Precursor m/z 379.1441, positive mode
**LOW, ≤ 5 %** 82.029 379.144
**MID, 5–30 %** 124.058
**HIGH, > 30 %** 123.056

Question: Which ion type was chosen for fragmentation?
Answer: [M+H]+
Question: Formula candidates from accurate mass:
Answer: C17H22N4O4S (+1.7 ppm), C12H28FN2O6PS (-5.7 ppm), C12H20F2N8O2S (-7.9 ppm), C14H24Cl2N6O2 (+8.1 ppm); 123 CHNOPSFCl formulas within 10 ppm
Question: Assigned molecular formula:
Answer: C17H22N4O4S
Question: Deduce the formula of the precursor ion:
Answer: C17H23N4O4S+
Question: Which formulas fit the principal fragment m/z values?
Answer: 123.056 C6H7N2O+
Question: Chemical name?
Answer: 1-(1,5-dimethyl-1H-pyrazole-4-carbonyl)-4-(4-methoxybenzenesulfonyl)piperazine
Question: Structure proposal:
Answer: COc1ccc(S(=O)(=O)N2CCN(C(=O)c3cnn(C)c3C)CC2)cc1
Question: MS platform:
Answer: Bruker timsTOF Pro 2
Question: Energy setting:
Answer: 20/40/60 eV combined
Question: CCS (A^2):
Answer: 188.7
